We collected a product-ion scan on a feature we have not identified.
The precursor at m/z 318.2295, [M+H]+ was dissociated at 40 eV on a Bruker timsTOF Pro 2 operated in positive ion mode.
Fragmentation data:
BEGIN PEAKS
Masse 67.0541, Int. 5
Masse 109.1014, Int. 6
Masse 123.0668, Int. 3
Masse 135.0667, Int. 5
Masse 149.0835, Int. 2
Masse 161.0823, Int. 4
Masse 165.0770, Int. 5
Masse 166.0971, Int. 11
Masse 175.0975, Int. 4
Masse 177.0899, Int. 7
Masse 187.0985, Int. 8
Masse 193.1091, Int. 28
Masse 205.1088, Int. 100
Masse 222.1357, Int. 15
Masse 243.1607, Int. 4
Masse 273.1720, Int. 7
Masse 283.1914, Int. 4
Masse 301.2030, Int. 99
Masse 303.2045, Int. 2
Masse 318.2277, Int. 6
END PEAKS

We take [M+H]+, so the intact neutral weighs 318.2295 - 1.0073 = 317.2222 Da.
8 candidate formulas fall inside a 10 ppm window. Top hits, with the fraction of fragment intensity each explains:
C17H27N5O +2.1 ppm, 99%
C15H32N3O2P -3.1 ppm, 87%
C17H35NS2 +3.6 ppm, 84%
C16H32ClN3O -3.7 ppm, 86%
C16H31NO5 +6.3 ppm, 88%
Chosen: C17H27N5O. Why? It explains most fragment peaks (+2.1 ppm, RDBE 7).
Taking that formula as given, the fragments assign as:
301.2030 C17H25N4O+, loss of ammonia (H3N)
273.1720 C15H21N4O+, loss of C2H7N
222.1357 C10H16N5O+, loss of C7H12
205.1088 C10H13N4O+, loss of C7H15N
193.1091 C9H13N4O+, loss of C8H15N
187.0985 C10H11N4+, loss of C7H17NO
177.0899 C9H11N3O+, loss of C8H17N2
166.0971 C8H12N3O+, loss of C9H16N2
109.1014 C8H13+, loss of C9H15N5O
Q: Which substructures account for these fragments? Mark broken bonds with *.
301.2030 *CC1CC(O)CN1c1cc(NCCC2=CCCCC2)ncn1
273.1720 *CC(O)CN(*)c1cc(NCCC2=CCCCC2)ncn1
222.1357 *CNc1cc(N2CC(O)CC2CN)ncn1
193.1091 *c1cc(N2CC(O)CC2CN)ncn1
Record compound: (3R,5R)-5-(aminomethyl)-1-(6-{[2-(cyclohex-1-en-1-yl)ethyl]amino}pyrimidin-4-yl)pyrrolidin-3-ol [C17H27N5O] NCC1CC(O)CN1c1cc(NCCC2=CCCCC2)ncn1
Alternative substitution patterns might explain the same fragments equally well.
